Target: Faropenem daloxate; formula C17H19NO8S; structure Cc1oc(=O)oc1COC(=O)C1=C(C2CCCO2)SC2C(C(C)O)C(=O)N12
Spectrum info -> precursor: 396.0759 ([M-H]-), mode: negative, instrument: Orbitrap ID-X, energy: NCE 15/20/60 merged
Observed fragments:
intermediate (5-30%): 141.025	166.033	240.069	396.074
dominant (30-100%): 152.017	196.043	266.048	352.048
